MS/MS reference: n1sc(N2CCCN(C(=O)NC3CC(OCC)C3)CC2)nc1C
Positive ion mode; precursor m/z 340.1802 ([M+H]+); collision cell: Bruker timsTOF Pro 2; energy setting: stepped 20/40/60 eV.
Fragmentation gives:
productMz=88.022; RelativeIntensity=0.02 | productMz=101.018; RelativeIntensity=0.04 | productMz=113.018; RelativeIntensity=0.03 | productMz=115.033; RelativeIntensity=0.06 | productMz=128.029; RelativeIntensity=0.07 | productMz=141.049; RelativeIntensity=0.03 | productMz=142.044; RelativeIntensity=0.10 | productMz=156.060; RelativeIntensity=0.19 | productMz=171.071; RelativeIntensity=0.02 | productMz=182.075; RelativeIntensity=0.02 | productMz=197.050; RelativeIntensity=0.15 | productMz=199.102; RelativeIntensity=1.00 | productMz=225.081; RelativeIntensity=0.30 | productMz=340.180; RelativeIntensity=0.65
